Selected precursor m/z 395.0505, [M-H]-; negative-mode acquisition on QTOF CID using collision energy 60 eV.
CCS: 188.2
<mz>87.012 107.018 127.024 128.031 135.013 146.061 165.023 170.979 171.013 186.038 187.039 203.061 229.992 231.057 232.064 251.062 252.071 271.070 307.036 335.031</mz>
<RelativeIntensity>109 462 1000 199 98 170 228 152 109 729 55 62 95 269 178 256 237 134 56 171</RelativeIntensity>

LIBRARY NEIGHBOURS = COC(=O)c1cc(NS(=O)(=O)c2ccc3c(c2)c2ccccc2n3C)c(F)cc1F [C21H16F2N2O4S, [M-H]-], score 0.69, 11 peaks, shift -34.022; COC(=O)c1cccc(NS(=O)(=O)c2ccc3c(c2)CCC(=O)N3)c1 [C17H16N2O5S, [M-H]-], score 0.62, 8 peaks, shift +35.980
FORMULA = C17H14F2N2O5S
SMILES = COC(=O)c1cc(NS(=O)(=O)c2ccc3c(c2)CCC(=O)N3)c(F)cc1F
